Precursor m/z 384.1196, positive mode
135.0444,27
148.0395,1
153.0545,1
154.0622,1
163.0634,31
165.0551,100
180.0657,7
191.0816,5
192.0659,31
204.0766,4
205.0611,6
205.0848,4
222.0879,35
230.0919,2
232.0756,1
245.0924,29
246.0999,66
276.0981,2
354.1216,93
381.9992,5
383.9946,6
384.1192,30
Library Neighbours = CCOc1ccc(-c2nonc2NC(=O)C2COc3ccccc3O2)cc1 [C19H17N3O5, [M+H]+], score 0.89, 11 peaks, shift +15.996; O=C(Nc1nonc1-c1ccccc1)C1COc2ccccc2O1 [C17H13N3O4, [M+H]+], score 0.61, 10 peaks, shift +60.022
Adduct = [M+H]+
Neutral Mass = 383.1117
Formula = C19H17N3O6
Fragments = 222.0879 C10H12N3O3+; 165.0551 C9H9O3+; 163.0634 C9H9NO2+
Smiles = COc1ccc(-c2nonc2NC(=O)C2COc3ccccc3O2)cc1OC
Instrument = Bruker timsTOF Pro 2
Collision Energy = 20 eV
Ccs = 182.7
